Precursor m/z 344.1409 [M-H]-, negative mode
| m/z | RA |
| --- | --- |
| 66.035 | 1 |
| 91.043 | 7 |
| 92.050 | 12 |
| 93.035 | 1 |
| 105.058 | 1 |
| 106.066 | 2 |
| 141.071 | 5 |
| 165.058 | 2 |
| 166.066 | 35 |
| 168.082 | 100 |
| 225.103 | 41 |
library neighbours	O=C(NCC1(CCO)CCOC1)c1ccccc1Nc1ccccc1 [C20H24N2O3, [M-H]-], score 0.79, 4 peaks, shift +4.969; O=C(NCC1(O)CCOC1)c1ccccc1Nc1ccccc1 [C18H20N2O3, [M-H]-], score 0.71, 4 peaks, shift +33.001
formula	C21H19N3O2
fragments	225.103 C14H13N2O-; 168.082 C12H10N-; 166.066 C12H8N-; 92.050 C6H6N-; 91.043 C6H5N-
smiles	CN(C(=O)c1cccc(NC(=O)Nc2ccccc2)c1)c1ccccc1
instrument	Orbitrap ID-X, MSn scans merged into one pseudo-MS2
collision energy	stepped or merged NCE 15/20/40/60
